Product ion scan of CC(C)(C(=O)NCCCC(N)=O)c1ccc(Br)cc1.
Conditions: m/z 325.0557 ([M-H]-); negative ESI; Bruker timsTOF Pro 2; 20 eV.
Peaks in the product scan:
78.919,100.0 | 127.052,7.9 | 197.000,11.2 | 325.055,78.2
